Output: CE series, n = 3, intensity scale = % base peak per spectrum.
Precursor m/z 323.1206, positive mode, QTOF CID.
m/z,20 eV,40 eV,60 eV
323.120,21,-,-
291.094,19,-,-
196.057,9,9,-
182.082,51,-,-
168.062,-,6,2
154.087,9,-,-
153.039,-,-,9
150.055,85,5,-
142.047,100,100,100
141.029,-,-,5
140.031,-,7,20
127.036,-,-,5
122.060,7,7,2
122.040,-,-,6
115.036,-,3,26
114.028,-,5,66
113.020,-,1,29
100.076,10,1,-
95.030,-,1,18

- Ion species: [M+H]+
- Main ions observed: 291.094 C15H13F2N2O2+, 182.082 C9H12NO3+, 150.055 C8H8NO2+, 142.047 C7H6F2N+, 140.031 C7H4F2N+, 115.036 C6H5F2+, 114.028 C6H4F2+, 113.020 C6H3F2+
- Empirical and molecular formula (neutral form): C16H16F2N2O3
- Putative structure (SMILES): C#CC(COC)NC(=O)C1CC(=O)N(c2ccc(F)c(F)c2)C1
